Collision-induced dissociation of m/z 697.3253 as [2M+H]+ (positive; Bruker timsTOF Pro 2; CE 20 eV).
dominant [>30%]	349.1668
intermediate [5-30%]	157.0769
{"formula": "C20H20N4O2", "fragments": "349.1668 C20H21N4O2+, 157.0769 C10H9N2+", "smiles": "n1(-c2ccc(CNC(=O)c3cc4c([nH]c3=O)CCCC4)cc2)cccn1"}
